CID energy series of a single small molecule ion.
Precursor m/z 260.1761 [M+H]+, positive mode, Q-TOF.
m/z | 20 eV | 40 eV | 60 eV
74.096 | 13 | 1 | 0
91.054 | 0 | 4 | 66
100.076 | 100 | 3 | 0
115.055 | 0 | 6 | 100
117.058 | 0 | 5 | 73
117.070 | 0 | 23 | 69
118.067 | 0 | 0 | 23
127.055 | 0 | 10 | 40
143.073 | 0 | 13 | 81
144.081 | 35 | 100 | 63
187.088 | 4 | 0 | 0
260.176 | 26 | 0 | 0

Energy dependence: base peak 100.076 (C5H10NO+) at low CE -> 115.055 (C9H7+) at high CE.
Fragments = 144.081 C10H10N+; 143.073 C10H9N+; 127.055 C10H7+; 118.067 C8H8N+; 117.058 C8H7N+; 115.055 C9H7+; 100.076 C5H10NO+; 91.054 C7H7+
Formula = C15H21N3O
Smiles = CC(C)N(C)C(=O)NCCc1ccc2[nH]ccc2c1
